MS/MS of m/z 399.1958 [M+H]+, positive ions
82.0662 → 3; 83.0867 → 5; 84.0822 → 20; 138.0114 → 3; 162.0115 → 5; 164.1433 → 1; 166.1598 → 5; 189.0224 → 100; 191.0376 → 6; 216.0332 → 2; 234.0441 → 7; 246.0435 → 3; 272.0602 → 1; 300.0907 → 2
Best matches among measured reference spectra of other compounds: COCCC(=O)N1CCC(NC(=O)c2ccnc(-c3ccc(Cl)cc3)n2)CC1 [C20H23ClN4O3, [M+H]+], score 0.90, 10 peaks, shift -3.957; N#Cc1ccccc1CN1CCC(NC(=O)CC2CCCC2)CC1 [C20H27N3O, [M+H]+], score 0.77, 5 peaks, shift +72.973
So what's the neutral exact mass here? 398.1873
What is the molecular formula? C22H27ClN4O
Proposed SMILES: O=C(NC1CCN(C2CCCCC2)CC1)c1ccnc(-c2ccc(Cl)cc2)n1
Known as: 2-(4-chlorophenyl)-N-(1-cyclohexylpiperidin-4-yl)pyrimidine-4-carboxamide
MS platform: Bruker timsTOF Pro 2
Which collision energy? 60 eV
Collision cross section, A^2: 206.8
